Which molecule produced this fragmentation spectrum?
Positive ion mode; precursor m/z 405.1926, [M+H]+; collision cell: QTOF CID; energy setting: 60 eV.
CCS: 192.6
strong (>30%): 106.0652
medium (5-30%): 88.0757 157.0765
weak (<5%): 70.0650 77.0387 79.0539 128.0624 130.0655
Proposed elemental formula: C23H24N4O3. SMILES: O=C(Cc1ccc(-n2cccn2)cc1)Nc1ccc(CC(=O)N2CCOCC2)cc1.
